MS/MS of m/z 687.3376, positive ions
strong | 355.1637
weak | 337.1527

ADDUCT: [2M+Na]+
FORMULA: C18H24N2O4
FRAGMENTS: 355.1637 C18H24N2NaO4+, 337.1527 C18H22N2NaO3+
INSTRUMENT: Bruker timsTOF Pro 2
COLLISION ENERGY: 20/40/60 eV combined
CCS: 254.2
